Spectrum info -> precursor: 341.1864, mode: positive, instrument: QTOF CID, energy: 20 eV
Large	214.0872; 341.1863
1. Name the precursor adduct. [M+H]+
2. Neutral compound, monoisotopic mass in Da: 340.1787
3. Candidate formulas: C20H24N2O3 (+1.3 ppm), C17H31ClF2S (-3.5 ppm), C16H20N8O (+9.2 ppm); 42 CHNOPSFCl formulas within 10 ppm
4. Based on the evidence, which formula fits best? C20H24N2O3
5. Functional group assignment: amide; benzene ring; pyrrolidine
6. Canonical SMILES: O=C(CCCc1ncc(-c2ccccc2)o1)N1CCC2(CCOC2)C1
